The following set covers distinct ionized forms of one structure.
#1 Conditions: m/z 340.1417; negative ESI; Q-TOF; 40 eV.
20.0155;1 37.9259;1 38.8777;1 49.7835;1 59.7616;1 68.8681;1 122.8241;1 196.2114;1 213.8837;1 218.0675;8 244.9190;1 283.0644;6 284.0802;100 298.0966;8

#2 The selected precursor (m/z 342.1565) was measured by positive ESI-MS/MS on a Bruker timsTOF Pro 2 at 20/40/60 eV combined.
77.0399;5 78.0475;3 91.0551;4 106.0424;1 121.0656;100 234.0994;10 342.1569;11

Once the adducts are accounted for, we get 341.1490 from 340.1417 as [M-H]-, 341.1492 from 342.1565 as [M+H]+.
1. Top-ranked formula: C17H19N5O3
2. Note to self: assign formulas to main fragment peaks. from the [M+H]+ precursor, 234.0994 C10H12N5O2+, 121.0656 C8H9O+, 91.0551 C7H7+, 78.0475 C6H6+, 77.0399 C6H5+
3. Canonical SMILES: C=CCn1c(NCc2ccc(OC)cc2)nc2c1c(=O)[nH]c(=O)n2C
